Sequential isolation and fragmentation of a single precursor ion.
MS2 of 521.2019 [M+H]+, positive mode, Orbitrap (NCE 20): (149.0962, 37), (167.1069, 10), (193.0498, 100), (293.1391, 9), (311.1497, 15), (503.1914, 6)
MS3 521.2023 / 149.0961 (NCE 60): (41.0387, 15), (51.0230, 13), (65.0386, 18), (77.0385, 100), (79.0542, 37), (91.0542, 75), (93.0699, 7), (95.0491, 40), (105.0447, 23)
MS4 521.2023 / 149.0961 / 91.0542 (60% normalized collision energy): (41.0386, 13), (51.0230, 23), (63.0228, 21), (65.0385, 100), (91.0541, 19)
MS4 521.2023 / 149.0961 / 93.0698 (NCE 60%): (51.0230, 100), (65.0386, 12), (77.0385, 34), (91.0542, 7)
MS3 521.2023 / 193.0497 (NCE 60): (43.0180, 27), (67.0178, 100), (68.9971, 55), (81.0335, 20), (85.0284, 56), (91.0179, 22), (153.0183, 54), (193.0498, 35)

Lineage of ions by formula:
C26H33O11+, minus C16H20O10 gives C10H13O+, minus C3H6O gives C7H7+
C26H33O11+, minus C16H20O10 gives C10H13O+, minus C3H4O gives C7H9+
C26H33O11+, minus C16H24O7 gives C10H9O4+
Question: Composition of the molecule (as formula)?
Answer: C26H32O11
Question: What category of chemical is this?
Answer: Lipids and lipid-like molecules > Saccharolipids
Question: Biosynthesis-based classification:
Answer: Polyketides > Chromanes > Chromones
Question: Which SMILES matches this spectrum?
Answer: C1(O)C(COC(=O)C2=CCC(C(C)(C)O)CC2)OC(Oc2cc(O)c3c(=O)cc(C)oc3c2)C(O)C1O
Question: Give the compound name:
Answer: cypellocarpin C
